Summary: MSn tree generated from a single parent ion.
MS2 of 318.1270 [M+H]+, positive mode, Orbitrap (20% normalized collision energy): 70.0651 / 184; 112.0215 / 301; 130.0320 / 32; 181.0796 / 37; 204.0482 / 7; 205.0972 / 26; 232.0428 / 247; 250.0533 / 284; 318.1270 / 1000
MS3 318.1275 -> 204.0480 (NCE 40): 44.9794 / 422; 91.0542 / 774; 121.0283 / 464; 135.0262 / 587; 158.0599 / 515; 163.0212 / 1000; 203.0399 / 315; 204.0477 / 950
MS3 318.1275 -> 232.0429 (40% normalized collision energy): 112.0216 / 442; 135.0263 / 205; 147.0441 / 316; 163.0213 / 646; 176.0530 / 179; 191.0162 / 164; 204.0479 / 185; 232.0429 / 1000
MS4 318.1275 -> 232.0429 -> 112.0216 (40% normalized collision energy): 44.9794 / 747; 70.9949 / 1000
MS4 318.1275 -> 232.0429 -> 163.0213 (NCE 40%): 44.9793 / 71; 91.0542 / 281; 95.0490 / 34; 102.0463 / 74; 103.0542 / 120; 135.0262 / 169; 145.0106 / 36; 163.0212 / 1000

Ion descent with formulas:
C16H20N3O2S+ -(C5H10N2O)-> C11H10NOS+
C16H20N3O2S+ -(C4H10N2)-> C12H10NO2S+ -(C7H4O2)-> C5H6NS+
Q: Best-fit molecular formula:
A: C16H19N3O2S
Q: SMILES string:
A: C(=O)(NC1CCNC1)c1cccc(OCc2csc(C)n2)c1
